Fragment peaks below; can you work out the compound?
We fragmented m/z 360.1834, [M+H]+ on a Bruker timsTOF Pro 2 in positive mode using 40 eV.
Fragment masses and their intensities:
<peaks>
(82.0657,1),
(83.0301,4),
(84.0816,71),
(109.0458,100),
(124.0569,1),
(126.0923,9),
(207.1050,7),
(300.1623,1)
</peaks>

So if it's [M+H]+, the molecule itself is 360.1834 - 1.0073 = 359.1761 Da.
Candidates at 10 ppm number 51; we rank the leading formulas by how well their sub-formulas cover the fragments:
C18H22FN5O2 +1.0 ppm, 100%
C15H23F2N5O3 -2.2 ppm, 100%
C17H26FNO6 +4.8 ppm, 100%
C12H24F3N5O4 -5.3 ppm, 100%
Fragments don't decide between C18H22FN5O2 and C15H23F2N5O3 here. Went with C18H22FN5O2 (+1.0 ppm, RDBE 10).
Fragment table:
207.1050 C10H12FN4+, loss of C8H11NO2
126.0923 C7H12NO+, loss of C11H11FN4O
109.0458 C7H6F+, loss of C11H17N5O2; fluorobenzyl
84.0816 C5H10N+, loss of C13H13FN4O2
Answer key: 1-acetyl-N-{1-[(2-fluorophenyl)methyl]-5-methyl-1H-1,2,3-triazol-4-yl}-3-methylpyrrolidine-3-carboxamide (C18H22FN5O2); SMILES CC(=O)N1CCC(C)(C(=O)Nc2nnn(Cc3ccccc3F)c2C)C1
